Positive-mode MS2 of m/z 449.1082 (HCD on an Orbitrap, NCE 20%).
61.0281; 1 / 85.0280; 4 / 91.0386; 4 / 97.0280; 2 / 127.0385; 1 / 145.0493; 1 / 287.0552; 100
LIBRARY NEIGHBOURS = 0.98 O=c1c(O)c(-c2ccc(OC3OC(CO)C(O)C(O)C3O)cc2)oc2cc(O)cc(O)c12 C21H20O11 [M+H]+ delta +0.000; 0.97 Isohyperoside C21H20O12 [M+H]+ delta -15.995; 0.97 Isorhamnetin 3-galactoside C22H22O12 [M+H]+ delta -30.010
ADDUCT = [M+H]+
NEUTRAL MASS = 448.1006
CANDIDATE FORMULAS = C21H20O11 (+0.8 ppm), C11H17F4N8O5P (+3.0 ppm), C18H12N10O5 (+3.8 ppm); 176 CHNOPSFCl formulas within 5 ppm
FORMULA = C21H20O11
FRAGMENTS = 287.0552 C15H11O6+; 91.0386 C3H7O3+; 85.0280 C4H5O2+
NEUTRAL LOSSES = C6H10O5 (an anhydrohexose) to 287.0552
CLASS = Flavonoid glycosides
NP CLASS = Shikimates and Phenylpropanoids; Flavonoids; Flavonols
SMILES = O=c1c(OC2OC(CO)C(O)C(O)C2O)c(-c2ccc(O)cc2)oc2cc(O)cc(O)c12
REPORTED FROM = Camellia sinensis, Phaseolus vulgaris and others
